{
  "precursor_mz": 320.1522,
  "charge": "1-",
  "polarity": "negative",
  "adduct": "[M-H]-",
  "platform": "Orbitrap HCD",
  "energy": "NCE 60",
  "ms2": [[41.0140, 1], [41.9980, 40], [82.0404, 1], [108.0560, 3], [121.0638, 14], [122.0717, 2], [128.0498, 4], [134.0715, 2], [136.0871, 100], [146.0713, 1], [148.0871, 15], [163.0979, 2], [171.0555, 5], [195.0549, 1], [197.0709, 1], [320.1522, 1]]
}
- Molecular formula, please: C18H19N5O
- Which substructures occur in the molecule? amide, benzene ring, pyridine, piperidine
- Translate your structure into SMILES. c1ccnc2ccc(C(=O)N3CCC(c4n[nH]c(C)n4)CC3)cc12
- Identified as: 6-[4-(5-METHYL-4H-1,2,4-TRIAZOL-3-YL)PIPERIDINE-1-CARBONYL]QUINOLINE
